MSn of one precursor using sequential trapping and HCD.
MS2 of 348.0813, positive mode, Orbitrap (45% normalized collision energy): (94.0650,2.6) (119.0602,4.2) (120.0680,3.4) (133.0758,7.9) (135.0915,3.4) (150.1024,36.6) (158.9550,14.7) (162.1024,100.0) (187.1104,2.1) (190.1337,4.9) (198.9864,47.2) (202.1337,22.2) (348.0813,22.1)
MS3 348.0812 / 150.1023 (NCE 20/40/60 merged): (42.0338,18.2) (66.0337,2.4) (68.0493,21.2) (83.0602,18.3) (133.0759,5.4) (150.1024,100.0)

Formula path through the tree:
C15H19BrN5+, minus C7H7BrN2 gives C8H12N3+
How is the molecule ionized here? [M+H]+
Formula: C15H18BrN5
Which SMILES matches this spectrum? Cc1cc(N2CC(Cn3cc(Br)cn3)C2)nc(C2CC2)n1
